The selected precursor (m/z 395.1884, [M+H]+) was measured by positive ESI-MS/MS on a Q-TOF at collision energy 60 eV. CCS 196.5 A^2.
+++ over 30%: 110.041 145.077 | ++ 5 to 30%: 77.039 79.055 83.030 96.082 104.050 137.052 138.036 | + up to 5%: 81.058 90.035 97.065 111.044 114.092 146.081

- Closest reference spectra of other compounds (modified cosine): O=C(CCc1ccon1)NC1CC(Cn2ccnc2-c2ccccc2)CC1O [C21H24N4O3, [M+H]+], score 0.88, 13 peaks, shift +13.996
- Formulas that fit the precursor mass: C22H23FN4O2 (+1.6 ppm), C18H32Cl2N2O3 (+5.4 ppm), C13H27ClN8O4 (-8.3 ppm); 99 CHNOPSFCl formulas within 10 ppm
- Give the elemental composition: C22H23FN4O2
- Precursor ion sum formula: C22H24FN4O2+
- Resolved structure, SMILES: O=C(Cc1ccc(F)cn1)NC1CC(Cn2ccnc2-c2ccccc2)CC1O
